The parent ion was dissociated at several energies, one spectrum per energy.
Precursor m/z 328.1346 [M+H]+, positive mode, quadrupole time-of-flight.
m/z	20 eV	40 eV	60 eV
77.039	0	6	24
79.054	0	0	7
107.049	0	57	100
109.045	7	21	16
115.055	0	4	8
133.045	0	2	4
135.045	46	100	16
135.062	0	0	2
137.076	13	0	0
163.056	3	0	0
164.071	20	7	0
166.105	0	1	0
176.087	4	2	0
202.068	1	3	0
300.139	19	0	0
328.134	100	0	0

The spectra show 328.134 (C19H19FNO3+) as the strongest signal at low energy, with 107.049 (C7H7O+) taking its place at high energy.
Q: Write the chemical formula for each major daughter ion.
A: 300.139 C18H19FNO2+, 164.071 C9H10NO2+, 137.076 C9H10F+, 135.045 C8H7O2+, 109.045 C7H6F+, 107.049 C7H7O+, 77.039 C6H5+
Q: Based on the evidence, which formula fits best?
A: C19H18FNO3
Q: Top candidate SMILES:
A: CN(Cc1ccc(C(=O)O)cc1)C(=O)C1(c2ccccc2F)CC1
